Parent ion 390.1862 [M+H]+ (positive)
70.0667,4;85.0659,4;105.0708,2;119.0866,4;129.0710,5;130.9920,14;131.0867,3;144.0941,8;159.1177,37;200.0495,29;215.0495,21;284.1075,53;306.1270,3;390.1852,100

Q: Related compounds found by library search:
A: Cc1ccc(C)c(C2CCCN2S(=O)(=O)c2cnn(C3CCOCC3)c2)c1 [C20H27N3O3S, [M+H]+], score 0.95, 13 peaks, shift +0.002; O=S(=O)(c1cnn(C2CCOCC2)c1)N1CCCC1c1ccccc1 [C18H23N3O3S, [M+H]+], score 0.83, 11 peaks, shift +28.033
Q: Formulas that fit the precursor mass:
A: C16H26F2N5O2P (-0.8 ppm), C16H30ClF2NO5 (+2.2 ppm), C20H27N3O3S (+4.1 ppm), C17H28F5NOS (-5.8 ppm); 88 CHNOPSFCl formulas within 10 ppm
Q: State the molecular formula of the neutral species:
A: C20H27N3O3S
Q: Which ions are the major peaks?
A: 159.1177 C12H15+, 144.0941 C11H12+, 131.0867 C10H11+, 130.9920 C3H3N2O2S+, 129.0710 C10H9+, 119.0866 C9H11+, 85.0659 C5H9O+, 70.0667 C4H8N+
Q: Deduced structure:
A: Cc1cccc(C2CCCN2S(=O)(=O)c2cnn(C3CCOCC3)c2)c1C
Q: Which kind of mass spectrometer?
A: Bruker timsTOF Pro 2
Q: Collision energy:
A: 20/40/60 eV combined
Q: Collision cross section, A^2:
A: 188.9
